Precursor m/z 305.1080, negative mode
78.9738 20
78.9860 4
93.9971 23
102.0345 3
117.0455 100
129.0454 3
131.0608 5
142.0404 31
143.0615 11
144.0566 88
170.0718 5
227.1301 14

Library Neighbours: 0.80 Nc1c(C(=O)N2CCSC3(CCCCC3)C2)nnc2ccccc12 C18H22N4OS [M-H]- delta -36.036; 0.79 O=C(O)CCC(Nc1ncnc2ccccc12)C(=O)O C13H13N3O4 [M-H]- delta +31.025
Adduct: [M-H]-
Formula: C14H18N4O2S
Fragments: 144.0566 C8H6N3-; 142.0404 C8H4N3-; 93.9971 CH4NO2S-
Name: N-(1-methanesulfonylpiperidin-3-yl)quinazolin-4-amine
Smiles: CS(=O)(=O)N1CCCC(Nc2ncnc3ccccc23)C1
Instrument: Bruker timsTOF Pro 2
Collision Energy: 60 eV
Ccs: 168.9
